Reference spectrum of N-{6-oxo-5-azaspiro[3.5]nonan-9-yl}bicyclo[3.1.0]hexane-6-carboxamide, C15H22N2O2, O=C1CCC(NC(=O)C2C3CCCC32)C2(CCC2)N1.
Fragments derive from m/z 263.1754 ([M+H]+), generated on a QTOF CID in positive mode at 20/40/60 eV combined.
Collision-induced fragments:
moz: [77.039, 79.055, 81.070, 109.066, 138.092, 155.119, 245.165, 263.176]
rel: [6, 18, 30, 100, 7, 10, 5, 21]
